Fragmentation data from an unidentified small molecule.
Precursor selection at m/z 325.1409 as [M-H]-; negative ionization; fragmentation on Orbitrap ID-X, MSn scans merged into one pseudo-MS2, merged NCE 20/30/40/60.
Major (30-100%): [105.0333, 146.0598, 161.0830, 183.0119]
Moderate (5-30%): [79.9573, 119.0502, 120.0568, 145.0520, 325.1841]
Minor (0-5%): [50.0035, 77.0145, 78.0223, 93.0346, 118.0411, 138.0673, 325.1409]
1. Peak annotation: 161.0830 C8H9N4-, 146.0598 C7H6N4-, 145.0520 C7H5N4-, 120.0568 C6H6N3-, 118.0411 C6H4N3-
2. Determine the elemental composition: C16H18N6O2
3. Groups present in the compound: methoxy, urea, pyridine, pyrazole
4. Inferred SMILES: COc1ncccc1CNC(=O)Nc1cnc2c(c1)c(C)nn2C
